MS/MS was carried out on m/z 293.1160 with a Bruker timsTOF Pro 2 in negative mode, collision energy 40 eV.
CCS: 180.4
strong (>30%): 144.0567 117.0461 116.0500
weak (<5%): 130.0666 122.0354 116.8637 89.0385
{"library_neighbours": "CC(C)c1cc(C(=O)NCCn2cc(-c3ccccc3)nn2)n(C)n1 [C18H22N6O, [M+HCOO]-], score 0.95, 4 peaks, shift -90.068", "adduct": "[M-H]-", "candidate_formulas": "C7H16ClFN10 (+0.3 ppm), C15H14N6O (+1.2 ppm), C12H15FN6O2 (-2.6 ppm); 32 CHNOPSFCl formulas within 10 ppm", "formula": "C15H14N6O", "fragments": "144.0567 C8H6N3-; 122.0354 C5H4N3O-", "smiles": "O=C(c1cc[nH]n1)N1CC(n2cc(-c3ccccc3)nn2)C1", "name": "4-phenyl-1-[1-(1H-pyrazole-3-carbonyl)azetidin-3-yl]-1H-1,2,3-triazole"}
